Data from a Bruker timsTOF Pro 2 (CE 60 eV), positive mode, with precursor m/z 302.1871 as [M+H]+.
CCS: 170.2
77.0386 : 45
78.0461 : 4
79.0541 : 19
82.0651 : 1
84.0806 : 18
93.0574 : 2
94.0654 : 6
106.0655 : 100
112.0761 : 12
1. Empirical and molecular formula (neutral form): C17H23N3O2
2. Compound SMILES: O=C(NC1CC1)C1CCN(C(=O)CNc2ccccc2)CC1
